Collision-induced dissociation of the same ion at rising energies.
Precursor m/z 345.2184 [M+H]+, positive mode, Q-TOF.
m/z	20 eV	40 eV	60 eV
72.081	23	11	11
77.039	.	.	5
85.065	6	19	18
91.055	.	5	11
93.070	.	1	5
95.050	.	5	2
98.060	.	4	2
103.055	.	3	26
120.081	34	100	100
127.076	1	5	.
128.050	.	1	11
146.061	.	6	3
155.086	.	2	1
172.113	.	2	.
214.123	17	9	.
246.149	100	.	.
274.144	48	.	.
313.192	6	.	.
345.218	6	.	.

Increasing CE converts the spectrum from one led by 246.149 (C15H20NO2+) to one led by 120.081 (C8H10N+).
1. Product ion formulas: 274.144 C16H20NO3+; 246.149 C15H20NO2+; 214.123 C14H16NO+; 128.050 C9H6N+; 120.081 C8H10N+; 103.055 C8H7+; 91.055 C7H7+; 85.065 C5H9O+
2. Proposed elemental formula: C20H28N2O3
3. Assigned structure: COC1(CC(=O)NC(Cc2ccccc2)C(=O)N2CCCC2)CCC1
